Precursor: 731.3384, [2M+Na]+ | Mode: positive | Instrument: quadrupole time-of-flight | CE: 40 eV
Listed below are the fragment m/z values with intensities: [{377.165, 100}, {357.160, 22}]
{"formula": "C18H24F2N2O3", "fragments": "377.165 C18H24F2N2NaO3+"}
